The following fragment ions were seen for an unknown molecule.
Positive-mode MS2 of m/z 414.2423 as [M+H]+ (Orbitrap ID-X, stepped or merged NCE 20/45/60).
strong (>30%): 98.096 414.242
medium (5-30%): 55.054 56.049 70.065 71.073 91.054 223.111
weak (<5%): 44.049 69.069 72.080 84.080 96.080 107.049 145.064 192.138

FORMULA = C28H31NO2
CLASS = Phenylnaphthalenes
SMILES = Oc1ccc2c(c1)CCC(c1ccccc1)C2c1ccc(OCCN2CCCC2)cc1
NAME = Lasofoxifene
